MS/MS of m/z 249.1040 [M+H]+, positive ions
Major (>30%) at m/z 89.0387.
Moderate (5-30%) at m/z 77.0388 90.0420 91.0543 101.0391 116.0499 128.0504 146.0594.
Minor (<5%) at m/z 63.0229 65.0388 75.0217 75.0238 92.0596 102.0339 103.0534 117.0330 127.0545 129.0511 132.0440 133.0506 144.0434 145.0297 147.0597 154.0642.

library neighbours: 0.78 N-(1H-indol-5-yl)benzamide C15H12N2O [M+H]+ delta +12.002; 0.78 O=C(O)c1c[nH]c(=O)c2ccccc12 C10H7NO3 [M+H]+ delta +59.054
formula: C13H13FN2O2
fragments: 146.0594 C9H8NO+; 145.0297 C9H5O2+; 128.0504 C6H7FNO+; 116.0499 C8H6N+; 101.0391 C8H5+; 91.0543 C7H7+; 89.0387 C7H5+; 77.0388 C6H5+
smiles: c12ccccc1C(=O)NCC2C(=O)N1CC(F)C1
instrument: Bruker timsTOF Pro 2
collision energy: 60 eV
ccs: 153.6
